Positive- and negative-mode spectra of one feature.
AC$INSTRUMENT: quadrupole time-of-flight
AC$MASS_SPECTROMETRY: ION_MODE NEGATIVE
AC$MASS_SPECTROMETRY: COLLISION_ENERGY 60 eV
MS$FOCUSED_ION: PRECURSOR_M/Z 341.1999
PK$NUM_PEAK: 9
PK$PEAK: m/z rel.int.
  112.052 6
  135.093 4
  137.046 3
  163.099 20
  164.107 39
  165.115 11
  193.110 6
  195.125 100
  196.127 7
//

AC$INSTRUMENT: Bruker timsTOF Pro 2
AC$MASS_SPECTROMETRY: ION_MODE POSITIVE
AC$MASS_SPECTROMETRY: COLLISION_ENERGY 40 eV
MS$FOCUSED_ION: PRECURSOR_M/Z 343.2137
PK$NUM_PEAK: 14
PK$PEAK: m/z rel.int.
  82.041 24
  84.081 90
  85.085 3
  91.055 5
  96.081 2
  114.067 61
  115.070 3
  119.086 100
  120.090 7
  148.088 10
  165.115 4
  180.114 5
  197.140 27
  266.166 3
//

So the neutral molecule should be 342.2072 from 341.1999 as [M-H]-; 342.2064 from 343.2137 as [M+H]+.
Formula	C19H26N4O2
Fragments	from the [M+H]+ precursor, 197.140 C9H17N4O+; 119.086 C9H11+; 114.067 C4H8N3O+; 84.081 C5H10N+; 82.041 C3H4N3+
Smiles	COCc1n[nH]c(C2CCCCN2C(=O)Cc2c(C)cccc2C)n1
